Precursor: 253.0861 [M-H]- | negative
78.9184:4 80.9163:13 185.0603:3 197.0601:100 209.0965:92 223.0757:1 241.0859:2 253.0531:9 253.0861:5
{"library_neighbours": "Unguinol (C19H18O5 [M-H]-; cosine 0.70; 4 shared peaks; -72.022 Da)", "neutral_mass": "254.0943", "formula": "C16H14O3", "precursor_ion": "C16H13O3-", "fragments": "209.0965 C15H13O-", "neutral_losses": "CO2 (carbon dioxide) to 209.0965", "groups": "carboxylic acid, ketone, benzene ring", "name": "Dexketoprofen", "smiles": "CC(C(=O)O)c1cccc(C(=O)c2ccccc2)c1", "instrument": "Orbitrap ID-X", "collision_energy": "merged NCE 15/20/60"}
